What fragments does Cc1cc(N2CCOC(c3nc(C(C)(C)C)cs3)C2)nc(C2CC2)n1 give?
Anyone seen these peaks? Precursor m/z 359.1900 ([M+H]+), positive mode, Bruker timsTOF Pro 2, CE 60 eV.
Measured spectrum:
343.1598 100
218.1300 46
162.1038 39
176.1191 29
133.0765 16
176.0827 15
272.1228 15
329.1446 15
190.0984 9
299.1337 7
174.1033 6
166.0693 6
204.1137 6
135.0922 6
149.1073 5
150.0379 5
152.0531 5
